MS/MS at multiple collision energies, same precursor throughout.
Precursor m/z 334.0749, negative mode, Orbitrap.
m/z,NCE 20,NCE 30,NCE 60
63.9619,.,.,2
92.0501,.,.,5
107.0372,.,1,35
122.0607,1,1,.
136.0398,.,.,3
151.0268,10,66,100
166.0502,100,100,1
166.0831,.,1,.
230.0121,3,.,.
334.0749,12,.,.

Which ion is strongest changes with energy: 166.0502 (C8H8NO3-) at the low end, 151.0268 (C7H5NO3-) at the high end.
Q: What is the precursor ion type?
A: [M-H]-
Q: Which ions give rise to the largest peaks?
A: 166.0502 C8H8NO3-; 151.0268 C7H5NO3-; 107.0372 C6H5NO-
Q: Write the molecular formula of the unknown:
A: C16H17NO5S
Q: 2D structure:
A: c1c(C(=O)O)ccc(OC)c1NS(=O)(=O)CCc1ccccc1
